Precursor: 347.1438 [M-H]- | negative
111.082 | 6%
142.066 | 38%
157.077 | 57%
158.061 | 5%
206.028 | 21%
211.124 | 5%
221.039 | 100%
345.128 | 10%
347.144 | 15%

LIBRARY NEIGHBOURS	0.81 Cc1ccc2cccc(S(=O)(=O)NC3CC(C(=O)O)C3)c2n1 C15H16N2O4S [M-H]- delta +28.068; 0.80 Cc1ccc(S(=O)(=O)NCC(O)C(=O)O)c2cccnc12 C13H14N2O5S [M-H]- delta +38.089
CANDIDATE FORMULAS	C9H26FN6O3PS (+0.6 ppm), C18H24N2O3S (+0.9 ppm), C20H22F2O3 (-7.5 ppm), C14H26ClN4O2P (+8.3 ppm); 66 CHNOPSFCl formulas within 10 ppm
FORMULA	C18H24N2O3S
FRAGMENTS	221.039 C10H9N2O2S-; 206.028 C10H8NO2S-; 142.066 C10H8N-; 111.082 C7H11O-
GROUPS	alcohol; sulfonamide; benzene ring; pyridine
SMILES	S(=O)(=O)(NCC1(C(O)C(C)C)CC1)c1ccc(C)c2ncccc12
INSTRUMENT	Bruker timsTOF Pro 2
COLLISION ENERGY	40 eV
CCS	180.8
